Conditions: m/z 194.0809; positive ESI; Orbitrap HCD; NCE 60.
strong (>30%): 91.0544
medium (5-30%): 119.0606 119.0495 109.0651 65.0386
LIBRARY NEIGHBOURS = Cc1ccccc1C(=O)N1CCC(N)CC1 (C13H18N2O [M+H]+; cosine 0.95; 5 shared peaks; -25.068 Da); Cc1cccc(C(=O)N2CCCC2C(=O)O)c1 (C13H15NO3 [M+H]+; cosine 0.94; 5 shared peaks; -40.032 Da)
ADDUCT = [M+H]+
FORMULA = C10H11NO3
FRAGMENTS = 119.0495 C8H7O+, 91.0544 C7H7+
CLASS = Carboxylic acids and derivatives
SMILES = Cc1cccc(C(=O)NCC(=O)O)c1
NAME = 3-Methylhippuric acid
